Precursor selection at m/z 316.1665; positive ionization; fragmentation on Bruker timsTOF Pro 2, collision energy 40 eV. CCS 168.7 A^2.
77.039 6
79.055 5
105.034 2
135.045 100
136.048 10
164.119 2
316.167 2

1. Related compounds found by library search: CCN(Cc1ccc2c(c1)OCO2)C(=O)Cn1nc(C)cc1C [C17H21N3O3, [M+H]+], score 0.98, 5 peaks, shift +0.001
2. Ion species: [M+H]+
3. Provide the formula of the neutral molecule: C17H21N3O3
4. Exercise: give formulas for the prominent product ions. 135.045 C8H7O2+, 79.055 C6H7+, 77.039 C6H5+
5. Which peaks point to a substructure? 77.039 = phenyl
6. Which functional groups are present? secondary amine; benzene ring
7. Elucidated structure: Cc1nnc(CC2CCC(NCc3cccc4c3OCO4)C2)o1
